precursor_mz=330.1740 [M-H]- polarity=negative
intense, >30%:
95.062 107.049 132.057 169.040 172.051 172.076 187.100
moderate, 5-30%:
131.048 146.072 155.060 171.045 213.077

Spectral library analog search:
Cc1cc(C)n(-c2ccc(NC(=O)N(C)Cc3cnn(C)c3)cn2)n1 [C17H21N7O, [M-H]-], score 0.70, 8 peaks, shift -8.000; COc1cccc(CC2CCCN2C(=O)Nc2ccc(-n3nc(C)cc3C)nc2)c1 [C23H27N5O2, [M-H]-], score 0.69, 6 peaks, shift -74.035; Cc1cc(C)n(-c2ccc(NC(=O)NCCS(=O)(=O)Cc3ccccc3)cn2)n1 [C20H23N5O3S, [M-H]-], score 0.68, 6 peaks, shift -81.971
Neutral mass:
331.1808
Give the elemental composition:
C17H22FN5O
Peak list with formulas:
172.051 C9H6N3O-; 107.049 C7H7O-; 95.062 C5H7N2-
Annotation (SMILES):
Cc1cc(C)n(-c2ccc(NC(=O)N3CCCC(C)(F)C3)cn2)n1
MS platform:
Bruker timsTOF Pro 2
Collision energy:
60 eV
CCS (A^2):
200.2
